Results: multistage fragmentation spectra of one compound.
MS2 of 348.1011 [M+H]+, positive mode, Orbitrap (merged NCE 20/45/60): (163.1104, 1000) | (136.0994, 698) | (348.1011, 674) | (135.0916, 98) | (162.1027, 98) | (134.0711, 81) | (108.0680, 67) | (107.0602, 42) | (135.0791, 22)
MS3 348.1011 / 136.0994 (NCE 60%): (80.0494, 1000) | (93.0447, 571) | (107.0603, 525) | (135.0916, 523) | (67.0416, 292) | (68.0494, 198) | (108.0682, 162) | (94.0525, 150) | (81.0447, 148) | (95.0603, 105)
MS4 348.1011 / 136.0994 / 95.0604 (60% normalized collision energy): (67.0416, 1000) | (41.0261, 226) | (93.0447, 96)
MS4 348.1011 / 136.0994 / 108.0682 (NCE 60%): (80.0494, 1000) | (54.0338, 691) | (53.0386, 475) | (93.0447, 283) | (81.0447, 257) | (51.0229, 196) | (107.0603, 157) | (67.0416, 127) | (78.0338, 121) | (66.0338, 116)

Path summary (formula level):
C16H18N3O4S+, minus C8H6NO4S gives C8H12N2+, minus C3H5 gives C5H7N2+
C16H18N3O4S+, minus C8H6NO4S gives C8H12N2+, minus C2H4 gives C6H8N2+
FORMULA: C16H17N3O4S
SMILES: O=S(=O)(Nc1ccc(N2CCCC2)nc1)c1cccc2c1OCO2
